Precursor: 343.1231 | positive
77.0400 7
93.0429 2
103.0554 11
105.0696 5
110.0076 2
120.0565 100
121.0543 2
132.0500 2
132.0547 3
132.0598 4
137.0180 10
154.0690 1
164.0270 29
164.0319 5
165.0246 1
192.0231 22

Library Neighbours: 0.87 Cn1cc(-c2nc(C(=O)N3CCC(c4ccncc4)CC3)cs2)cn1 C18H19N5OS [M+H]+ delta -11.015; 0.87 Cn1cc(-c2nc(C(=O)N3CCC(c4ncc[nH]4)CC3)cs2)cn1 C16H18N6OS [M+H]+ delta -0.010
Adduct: [M+H]+
Neutral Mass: 342.1150
Formula: C17H18N4O2S
Fragments: 192.0231 C8H6N3OS+, 137.0180 C6H5N2S+, 105.0696 C8H9+, 103.0554 C8H7+, 77.0400 C6H5+
Groups: amide, methoxy, benzene ring, pyrazole, thiazole
Smiles: COC(CNC(=O)c1csc(-c2cnn(C)c2)n1)c1ccccc1
Name: N-(2-methoxy-2-phenylethyl)-2-(1-methyl-1H-pyrazol-4-yl)-1,3-thiazole-4-carboxamide
Instrument: Bruker timsTOF Pro 2
Collision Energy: 60 eV
Ccs: 182.7
